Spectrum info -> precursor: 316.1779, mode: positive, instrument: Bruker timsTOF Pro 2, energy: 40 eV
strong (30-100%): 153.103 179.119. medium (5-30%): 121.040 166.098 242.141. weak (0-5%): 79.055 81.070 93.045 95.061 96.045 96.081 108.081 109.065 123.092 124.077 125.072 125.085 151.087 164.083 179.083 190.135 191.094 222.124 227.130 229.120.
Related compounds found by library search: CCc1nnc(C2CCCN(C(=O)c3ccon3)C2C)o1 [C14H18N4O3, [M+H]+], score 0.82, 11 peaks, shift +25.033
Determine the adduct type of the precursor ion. [M+H]+
Candidate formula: C16H21N5O2
Predicted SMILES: n1nc(C(=O)N2CCCC(c3nnc(CC)o3)C2C)ccc1C
